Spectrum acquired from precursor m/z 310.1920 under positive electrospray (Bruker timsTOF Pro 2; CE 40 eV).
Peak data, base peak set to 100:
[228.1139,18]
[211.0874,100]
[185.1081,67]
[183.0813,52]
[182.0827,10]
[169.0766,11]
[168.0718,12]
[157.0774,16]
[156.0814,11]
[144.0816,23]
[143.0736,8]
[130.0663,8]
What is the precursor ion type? [M+H]+. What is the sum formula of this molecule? C19H23N3O. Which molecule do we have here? N-cyclohexyl-5-cyclopropyl-1-phenyl-1H-pyrazole-4-carboxamide. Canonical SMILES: O=C(NC1CCCCC1)c1cnn(-c2ccccc2)c1C1CC1.
